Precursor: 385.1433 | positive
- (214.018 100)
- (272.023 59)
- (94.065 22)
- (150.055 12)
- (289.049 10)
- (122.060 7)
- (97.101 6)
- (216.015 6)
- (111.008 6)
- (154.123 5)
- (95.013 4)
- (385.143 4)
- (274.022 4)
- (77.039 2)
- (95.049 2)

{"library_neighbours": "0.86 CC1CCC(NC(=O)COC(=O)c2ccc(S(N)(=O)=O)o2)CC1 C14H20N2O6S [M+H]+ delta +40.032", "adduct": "[M+H]+", "formula": "C17H24N2O6S", "groups": "ester, amide, sulfonamide, furan", "smiles": "O=C(COC(=O)c1ccc(S(=O)(=O)NC2CC2)o1)NC1CCCCCC1", "name": "(cycloheptylcarbamoyl)methyl 5-(cyclopropylsulfamoyl)furan-2-carboxylate", "instrument": "Bruker timsTOF Pro 2", "collision_energy": "20/40/60 eV combined", "ccs": "200.4"}
